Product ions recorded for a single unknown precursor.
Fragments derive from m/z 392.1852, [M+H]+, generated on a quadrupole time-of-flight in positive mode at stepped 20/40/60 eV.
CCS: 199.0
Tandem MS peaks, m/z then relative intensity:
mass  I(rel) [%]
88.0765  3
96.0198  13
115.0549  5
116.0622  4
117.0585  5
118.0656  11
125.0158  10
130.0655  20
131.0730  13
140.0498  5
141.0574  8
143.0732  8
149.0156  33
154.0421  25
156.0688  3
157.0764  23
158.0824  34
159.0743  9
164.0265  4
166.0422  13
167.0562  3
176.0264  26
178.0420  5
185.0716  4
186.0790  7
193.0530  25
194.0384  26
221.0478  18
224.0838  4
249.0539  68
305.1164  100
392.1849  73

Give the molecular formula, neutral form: C19H26ClN5O2. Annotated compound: 1-tert-butyl-N-[2-(2-chlorophenyl)-2-(morpholin-4-yl)ethyl]-1H-1,2,3-triazole-4-carboxamide. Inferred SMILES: CC(C)(C)n1cc(C(=O)NCC(c2ccccc2Cl)N2CCOCC2)nn1.
